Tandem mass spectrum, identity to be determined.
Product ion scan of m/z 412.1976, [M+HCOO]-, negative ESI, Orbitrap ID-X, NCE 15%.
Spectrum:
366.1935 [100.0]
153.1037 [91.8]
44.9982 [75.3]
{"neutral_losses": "CH2O2 (formic acid from the adduct) to 366.1935", "formula": "C20H25N5O2", "rdbe": "11", "smiles": "O=C(NC1CC1)C1CCCN1C(=O)NCc1cnn(Cc2ccccc2)c1"}
